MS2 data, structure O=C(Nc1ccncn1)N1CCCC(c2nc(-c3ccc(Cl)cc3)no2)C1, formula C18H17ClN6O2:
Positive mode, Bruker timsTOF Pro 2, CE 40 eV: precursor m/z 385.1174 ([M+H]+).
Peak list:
strong (>30%): 122.036 [C5H4N3O+] 84.081 [C5H10N+]
medium (5-30%): 264.091 [C13H15ClN3O+] 179.002 [C8H4ClN2O+] 165.022 [C8H6ClN2+] 112.076 [C6H10NO+]
weak (<5%): 262.075 [C13H13ClN3O+] 235.064 [C12H12ClN2O+]
